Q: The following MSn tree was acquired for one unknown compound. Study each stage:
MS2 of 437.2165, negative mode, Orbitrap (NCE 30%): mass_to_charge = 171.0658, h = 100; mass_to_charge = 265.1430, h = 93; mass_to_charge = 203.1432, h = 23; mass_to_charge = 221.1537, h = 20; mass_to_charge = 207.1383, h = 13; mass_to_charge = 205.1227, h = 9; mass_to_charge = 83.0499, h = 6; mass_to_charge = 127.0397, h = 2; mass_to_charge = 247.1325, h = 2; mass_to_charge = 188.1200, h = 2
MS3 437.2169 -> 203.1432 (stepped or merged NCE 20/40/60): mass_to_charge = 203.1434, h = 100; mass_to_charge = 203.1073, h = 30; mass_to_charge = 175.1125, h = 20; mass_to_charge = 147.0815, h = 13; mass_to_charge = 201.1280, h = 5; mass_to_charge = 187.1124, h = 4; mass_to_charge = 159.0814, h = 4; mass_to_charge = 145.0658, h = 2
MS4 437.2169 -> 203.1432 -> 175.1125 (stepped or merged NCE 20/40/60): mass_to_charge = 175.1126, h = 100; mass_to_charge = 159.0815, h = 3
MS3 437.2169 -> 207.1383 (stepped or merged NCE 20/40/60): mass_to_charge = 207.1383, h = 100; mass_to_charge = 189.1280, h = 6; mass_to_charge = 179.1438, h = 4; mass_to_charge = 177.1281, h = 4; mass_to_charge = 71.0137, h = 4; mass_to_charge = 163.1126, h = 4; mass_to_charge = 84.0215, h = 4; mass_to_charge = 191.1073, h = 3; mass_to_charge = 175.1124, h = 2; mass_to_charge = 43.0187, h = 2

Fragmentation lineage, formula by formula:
C23H33O8- -(C9H14O7)-> C14H19O- -(C2H4)-> C12H15O-
C23H33O8- -(C10H14O6)-> C13H19O2-
{"adduct": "[M-H]-", "formula": "C23H34O8", "smiles": "CC(O)C(O)C=CC=CC(=O)OC1C=C(C(=O)O)C(O)(CO)C2(C)CCCC(C)(C)C12"}
